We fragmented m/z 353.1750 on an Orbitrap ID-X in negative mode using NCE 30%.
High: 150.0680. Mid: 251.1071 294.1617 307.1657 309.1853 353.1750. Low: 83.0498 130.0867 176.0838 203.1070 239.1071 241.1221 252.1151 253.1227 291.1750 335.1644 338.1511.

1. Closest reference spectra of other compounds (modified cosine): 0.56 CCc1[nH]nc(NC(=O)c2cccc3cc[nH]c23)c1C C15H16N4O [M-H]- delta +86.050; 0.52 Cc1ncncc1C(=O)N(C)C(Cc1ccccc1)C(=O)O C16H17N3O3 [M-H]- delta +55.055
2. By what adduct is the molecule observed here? [M-H]-
3. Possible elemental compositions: C16H27N4O3P (+0.6 ppm), C16H35O2PS2 (+1.9 ppm), C22H26O4 (-2.4 ppm), C13H28FN4O4P (-2.7 ppm), C16H31ClO6 (+3.8 ppm); 25 CHNOPSFCl formulas within 5 ppm
4. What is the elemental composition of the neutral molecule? C22H26O4
5. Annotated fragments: 309.1853 C21H25O2-, 294.1617 C20H22O2-, 150.0680 C9H10O2-
